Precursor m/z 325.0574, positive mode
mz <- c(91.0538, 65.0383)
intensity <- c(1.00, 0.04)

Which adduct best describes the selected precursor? [M+H]+
What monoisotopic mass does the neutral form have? 324.0503
Formula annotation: C16H12N4S2
Main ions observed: 91.0538 C7H7+
Candidate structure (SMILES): s1nc2ccc(-c3csc(NCc4ccccc4)n3)cc2n1
Instrument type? Orbitrap ID-X
CE: NCE 60
